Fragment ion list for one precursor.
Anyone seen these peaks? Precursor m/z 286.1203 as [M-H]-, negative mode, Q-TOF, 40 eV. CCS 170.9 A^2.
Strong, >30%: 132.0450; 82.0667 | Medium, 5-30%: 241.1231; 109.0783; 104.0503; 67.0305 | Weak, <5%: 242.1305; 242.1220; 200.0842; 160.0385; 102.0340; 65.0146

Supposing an [M-H]- ion, M works out to 286.1203 + 1.0073 = 287.1276 Da.
Mass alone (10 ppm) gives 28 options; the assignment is C15H17N3O3, error +2.0 ppm, RDBE 9.
Identify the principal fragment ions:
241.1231 C14H15N3O-, loss of CHO2
200.0842 C11H10N3O-, loss of C4H6O2
132.0450 C8H6NO-, loss of C7H10N2O2
109.0783 C6H9N2-, loss of C9H7NO3
104.0503 C7H6N-, loss of C8H10N2O3
67.0305 C3H3N2-, loss of C12H13NO3
Answer: C15H17N3O3, CCCn1nccc1C(=O)Nc1ccc(CC(=O)O)cc1
